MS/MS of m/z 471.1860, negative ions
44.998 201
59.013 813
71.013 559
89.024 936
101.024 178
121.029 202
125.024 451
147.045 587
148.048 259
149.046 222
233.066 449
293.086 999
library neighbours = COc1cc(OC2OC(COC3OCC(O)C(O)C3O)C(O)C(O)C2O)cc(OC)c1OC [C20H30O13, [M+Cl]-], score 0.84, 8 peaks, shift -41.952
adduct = [M-H]-
formula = C22H32O11
fragments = 293.086 C11H17O9-, 147.045 C9H7O2-, 89.024 C3H5O3-, 71.013 C3H3O2-, 59.013 C2H3O2-
diagnostic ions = 59.013 = acetate or sugar cross-ring ion
smiles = CC(C)=CCc1cc(OC2OC(COC3OCC(O)(CO)C3O)C(O)C(O)C2O)ccc1O
instrument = Orbitrap ID-X
collision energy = stepped or merged NCE 20/30/60
